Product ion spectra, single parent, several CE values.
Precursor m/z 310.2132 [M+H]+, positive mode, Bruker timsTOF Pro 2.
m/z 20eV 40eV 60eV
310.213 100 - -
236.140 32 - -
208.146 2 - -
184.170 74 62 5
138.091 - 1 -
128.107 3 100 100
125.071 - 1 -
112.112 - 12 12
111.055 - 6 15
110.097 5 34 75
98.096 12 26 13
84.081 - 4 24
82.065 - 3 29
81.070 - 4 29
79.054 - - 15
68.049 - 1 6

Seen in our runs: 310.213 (C16H28N3O3+) tops the low-energy scan, 128.107 (C7H14NO+) tops the high-energy scan.
Assign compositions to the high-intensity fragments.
236.140 C12H18N3O2+, 184.170 C11H22NO+, 128.107 C7H14NO+, 112.112 C7H14N+, 111.055 C5H7N2O+, 110.097 C7H12N+, 98.096 C6H12N+, 84.081 C5H10N+
Q: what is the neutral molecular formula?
C16H27N3O3
Deduced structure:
Cc1cc(NC(=O)C(C)N2CCC(OCC(C)C)CC2)no1
Which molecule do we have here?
N-(5-methyl-1,2-oxazol-3-yl)-2-[4-(2-methylpropoxy)piperidin-1-yl]propanamide
